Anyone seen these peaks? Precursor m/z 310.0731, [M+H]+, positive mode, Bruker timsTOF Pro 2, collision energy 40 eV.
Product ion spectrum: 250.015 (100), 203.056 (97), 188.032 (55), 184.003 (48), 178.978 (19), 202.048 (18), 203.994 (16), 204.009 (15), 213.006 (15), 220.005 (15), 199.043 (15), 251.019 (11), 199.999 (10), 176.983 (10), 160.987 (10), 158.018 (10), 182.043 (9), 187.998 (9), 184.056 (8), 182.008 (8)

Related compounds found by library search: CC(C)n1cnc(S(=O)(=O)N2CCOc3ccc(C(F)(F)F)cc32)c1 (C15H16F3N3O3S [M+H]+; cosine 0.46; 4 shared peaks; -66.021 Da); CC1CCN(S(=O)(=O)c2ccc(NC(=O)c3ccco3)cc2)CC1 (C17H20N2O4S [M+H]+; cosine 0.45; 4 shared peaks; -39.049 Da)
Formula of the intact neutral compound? C12H14F3NO3S
Q: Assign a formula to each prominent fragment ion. 250.015 C9H7F3NO2S+; 220.005 C8H5F3NOS+; 213.006 C9H5F2NOS+; 202.048 C9H7F3NO+; 188.032 C8H5F3NO+; 184.056 C9H8F2NO+
Note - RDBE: 5
Elucidated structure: c1ccc(C(F)(F)F)c2c1N(S(=O)(=O)CCC)CCO2
Compound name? 4-(propane-1-sulfonyl)-8-(trifluoromethyl)-3,4-dihydro-2H-1,4-benzoxazine
